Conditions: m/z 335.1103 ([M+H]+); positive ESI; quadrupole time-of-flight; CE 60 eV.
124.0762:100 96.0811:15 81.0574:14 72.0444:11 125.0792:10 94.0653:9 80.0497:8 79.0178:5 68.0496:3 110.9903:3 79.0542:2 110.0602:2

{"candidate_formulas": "C13H22N2O4S2 (+2.8 ppm), C10H18ClF3N4O3 (+3.2 ppm), C11H25ClFN2O2PS (-5.0 ppm), C10H18N6O5S (-8.7 ppm), C12H21F3O5S (-9.4 ppm); 84 CHNOPSFCl formulas within 10 ppm", "formula": "C13H22N2O4S2", "smiles": "CC(C)N(C)C(=O)CSCc1ccc(S(=O)(=O)N(C)C)o1"}
